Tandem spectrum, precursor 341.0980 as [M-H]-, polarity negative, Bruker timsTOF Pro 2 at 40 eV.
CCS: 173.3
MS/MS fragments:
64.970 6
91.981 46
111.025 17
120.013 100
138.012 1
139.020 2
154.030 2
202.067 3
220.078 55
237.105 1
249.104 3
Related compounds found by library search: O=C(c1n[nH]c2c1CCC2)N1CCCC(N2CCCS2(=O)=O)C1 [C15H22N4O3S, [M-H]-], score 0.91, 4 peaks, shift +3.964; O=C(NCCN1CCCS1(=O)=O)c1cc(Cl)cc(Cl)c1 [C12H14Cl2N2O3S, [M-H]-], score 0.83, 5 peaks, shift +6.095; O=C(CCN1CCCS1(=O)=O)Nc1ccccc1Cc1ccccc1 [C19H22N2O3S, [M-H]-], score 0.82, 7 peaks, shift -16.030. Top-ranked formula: C15H19FN2O4S. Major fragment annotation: 220.078 C12H11FNO2-; 120.013 C3H6NO2S-; 91.981 CH2NO2S-. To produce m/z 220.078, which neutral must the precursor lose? C3H7NO2S. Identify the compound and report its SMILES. O=C(c1cc(F)ccc1O)N1CCCC(N2CCCS2(=O)=O)C1.
